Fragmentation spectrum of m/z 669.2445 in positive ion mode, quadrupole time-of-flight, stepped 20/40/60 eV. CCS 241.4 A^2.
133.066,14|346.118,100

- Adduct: [2M+Na]+
- How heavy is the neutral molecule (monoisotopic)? 323.1270
- Which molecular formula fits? C18H17N3O3
- Major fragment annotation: 133.066 C9H9O+
- SMILES: c1cc2c(cc1Cc1noc(-c3noc4c3CCCC4)n1)CCO2
